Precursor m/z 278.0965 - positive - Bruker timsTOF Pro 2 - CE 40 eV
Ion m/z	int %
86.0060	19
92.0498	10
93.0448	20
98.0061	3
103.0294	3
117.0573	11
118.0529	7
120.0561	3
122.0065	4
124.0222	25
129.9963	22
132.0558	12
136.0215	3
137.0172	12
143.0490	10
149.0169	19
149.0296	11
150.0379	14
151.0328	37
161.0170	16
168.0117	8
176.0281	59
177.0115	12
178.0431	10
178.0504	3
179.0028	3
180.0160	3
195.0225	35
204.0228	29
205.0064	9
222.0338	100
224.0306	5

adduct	[M+H]+
neutral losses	C4H8 (butene) to 222.0338
formula	C13H15N3O2S
smiles	CC(C)(C)n1cc(C=Cc2ncc(C(=O)O)s2)cn1
